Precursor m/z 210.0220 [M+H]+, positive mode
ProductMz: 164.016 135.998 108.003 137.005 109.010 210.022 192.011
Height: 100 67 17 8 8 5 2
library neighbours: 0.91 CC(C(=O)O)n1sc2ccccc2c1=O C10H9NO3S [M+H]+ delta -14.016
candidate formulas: C9H7NO3S (+0.3 ppm), C7HF2N5O (-0.9 ppm), C7H9F2NS2 (+1.3 ppm), C9H5ClFN3 (-4.2 ppm)
formula: C9H7NO3S
neutral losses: CH2O2 (formic acid (or H2O + CO)) to 164.016
groups: carboxylic acid, benzene ring
smiles: O=C(O)Cn1sc2ccccc2c1=O
instrument: Orbitrap ID-X
collision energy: NCE 20/30/60 merged
